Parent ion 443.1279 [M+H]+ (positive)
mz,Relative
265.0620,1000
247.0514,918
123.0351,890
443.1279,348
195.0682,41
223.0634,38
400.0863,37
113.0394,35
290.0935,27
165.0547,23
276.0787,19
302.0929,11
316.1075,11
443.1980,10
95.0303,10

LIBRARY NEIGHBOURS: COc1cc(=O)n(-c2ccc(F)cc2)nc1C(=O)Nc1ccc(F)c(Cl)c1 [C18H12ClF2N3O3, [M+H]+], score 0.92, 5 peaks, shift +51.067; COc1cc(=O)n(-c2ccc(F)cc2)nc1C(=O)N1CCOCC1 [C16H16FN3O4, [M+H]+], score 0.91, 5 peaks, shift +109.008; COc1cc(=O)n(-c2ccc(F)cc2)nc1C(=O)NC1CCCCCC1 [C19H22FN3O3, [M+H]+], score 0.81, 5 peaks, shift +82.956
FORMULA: C22H20ClFN4O3
GROUPS: amide, methoxy, aniline nitrogen, benzene ring, piperazine, aryl fluoride, aryl chloride
SMILES: COc1cc(=O)n(-c2ccc(F)cc2)nc1C(=O)N1CCN(c2cccc(Cl)c2)CC1
INSTRUMENT: Orbitrap ID-X
COLLISION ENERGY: 30% (normalized)
